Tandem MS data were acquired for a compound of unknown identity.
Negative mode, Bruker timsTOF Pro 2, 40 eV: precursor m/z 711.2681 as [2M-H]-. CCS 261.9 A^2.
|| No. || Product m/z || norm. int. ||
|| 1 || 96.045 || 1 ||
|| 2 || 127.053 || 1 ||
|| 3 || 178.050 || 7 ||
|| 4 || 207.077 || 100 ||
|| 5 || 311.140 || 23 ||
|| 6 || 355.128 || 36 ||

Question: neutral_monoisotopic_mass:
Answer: 356.1372
Question: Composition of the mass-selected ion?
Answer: C38H39N4O10-
Question: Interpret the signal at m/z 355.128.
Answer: C19H19N2O5-
Question: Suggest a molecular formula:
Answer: C19H20N2O5
Question: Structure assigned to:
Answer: 5-({[5-oxo-1-(2-phenylethyl)pyrrolidin-3-yl]formamido}methyl)furan-2-carboxylic acid
Question: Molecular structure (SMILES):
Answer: O=C(O)c1ccc(CNC(=O)C2CC(=O)N(CCc3ccccc3)C2)o1
